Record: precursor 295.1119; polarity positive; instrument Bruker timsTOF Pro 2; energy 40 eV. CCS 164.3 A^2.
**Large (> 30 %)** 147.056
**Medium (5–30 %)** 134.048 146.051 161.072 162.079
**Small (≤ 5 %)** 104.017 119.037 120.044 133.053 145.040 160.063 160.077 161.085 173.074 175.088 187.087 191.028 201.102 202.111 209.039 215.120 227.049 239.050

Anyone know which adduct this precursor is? [M+H]+
Chemical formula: C14H18N2O3S
Key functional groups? aniline nitrogen, benzene ring
Tentative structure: CC1(C)CCN(c2nc3ccccc3o2)CCS1(=O)=O
